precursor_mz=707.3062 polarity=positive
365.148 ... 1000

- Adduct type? [2M+Na]+
- Formula: C19H22N2O4
- Precursor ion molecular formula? C38H44N4NaO8+
- Which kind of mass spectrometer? Bruker timsTOF Pro 2
- Which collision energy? 40 eV
- CCS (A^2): 255.2
